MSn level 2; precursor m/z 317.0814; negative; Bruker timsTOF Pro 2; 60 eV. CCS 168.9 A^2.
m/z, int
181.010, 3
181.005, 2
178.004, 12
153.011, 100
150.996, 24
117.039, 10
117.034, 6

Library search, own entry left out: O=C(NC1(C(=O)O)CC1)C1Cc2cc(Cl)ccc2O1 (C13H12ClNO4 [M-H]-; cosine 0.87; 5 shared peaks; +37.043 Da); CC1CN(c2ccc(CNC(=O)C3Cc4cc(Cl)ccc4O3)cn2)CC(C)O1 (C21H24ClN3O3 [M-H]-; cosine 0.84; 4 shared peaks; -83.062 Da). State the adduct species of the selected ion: [M-H]-. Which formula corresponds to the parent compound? C15H15ClN4O2. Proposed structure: O=C(NCc1nnc2n1CCC2)C1Cc2cc(Cl)ccc2O1.
